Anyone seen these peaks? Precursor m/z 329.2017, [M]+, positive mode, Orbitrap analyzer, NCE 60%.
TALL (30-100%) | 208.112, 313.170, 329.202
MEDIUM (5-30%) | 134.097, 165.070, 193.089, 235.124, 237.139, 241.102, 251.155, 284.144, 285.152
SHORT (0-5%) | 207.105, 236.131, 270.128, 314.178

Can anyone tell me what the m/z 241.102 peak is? C19H13+. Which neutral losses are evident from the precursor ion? C2H7N (dimethylamine or ethylamine) to 284.144; C6H6 (benzene) to 251.155. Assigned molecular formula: C23H25N2+. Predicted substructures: aniline nitrogen; benzene ring. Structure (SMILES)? CN(C)c1ccc(C(=C2C=CC(=[N+](C)C)C=C2)c2ccccc2)cc1. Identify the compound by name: Malachite green cation.
